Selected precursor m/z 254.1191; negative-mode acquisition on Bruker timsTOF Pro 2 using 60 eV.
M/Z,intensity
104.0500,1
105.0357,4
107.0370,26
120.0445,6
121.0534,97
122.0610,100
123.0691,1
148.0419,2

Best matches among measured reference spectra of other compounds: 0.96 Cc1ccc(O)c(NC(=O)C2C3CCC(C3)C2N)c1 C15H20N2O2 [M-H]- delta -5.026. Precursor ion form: [M-H]-. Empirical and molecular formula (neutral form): C16H17NO2. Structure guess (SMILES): Cc1ccc(CC(=O)Nc2ccc(C)cc2O)cc1.
